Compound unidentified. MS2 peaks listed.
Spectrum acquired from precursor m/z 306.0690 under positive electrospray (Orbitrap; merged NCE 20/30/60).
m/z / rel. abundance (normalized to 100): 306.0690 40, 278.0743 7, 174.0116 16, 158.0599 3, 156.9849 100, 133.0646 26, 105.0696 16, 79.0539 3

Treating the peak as [M+H-H2O]+ leaves a neutral of 306.0690 + 17.0033 = 323.0723 Da.
Elemental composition C16H15ClFNO3 (-0.5 ppm, RDBE 9), picked from 35 formulas within 5 ppm.
Annotated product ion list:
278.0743 C15H14ClFNO+, loss of carbon monoxide (CO)
174.0116 C7H6ClFNO+, loss of C9H8O
158.0599 C10H8NO+, loss of C6H6ClFO
156.9849 C7H3ClFO+, loss of C9H11NO
133.0646 C9H9O+, loss of C7H5ClFNO
105.0696 C8H9+, loss of C8H5ClFNO2
79.0539 C6H7+, loss of C10H7ClFNO2
These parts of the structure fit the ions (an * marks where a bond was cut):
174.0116 *NC(=O)c1c(F)cccc1Cl
156.9849 *C(=O)c1c(F)cccc1Cl
133.0646 *CC1(*)CCCc2occc21
Best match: O=C(NCC1(O)CCCc2occc21)c1c(F)cccc1Cl [C16H15ClFNO3]
